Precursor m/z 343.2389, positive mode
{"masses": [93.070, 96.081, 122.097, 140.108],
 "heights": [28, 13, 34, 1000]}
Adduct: [M+H]+
Formula: C21H30N2O2
Precursor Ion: C21H31N2O2+
Fragments: 140.108 C8H14NO+; 122.097 C8H12N+
Groups: amide, alcohol, tertiary amine, benzene ring, piperidine, pyrrolidine
Smiles: O=C(CN1CCC2CCC(O)C21)N1CCC(Cc2ccccc2)CC1
Instrument: Bruker timsTOF Pro 2
Collision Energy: 40 eV
Ccs: 191.8
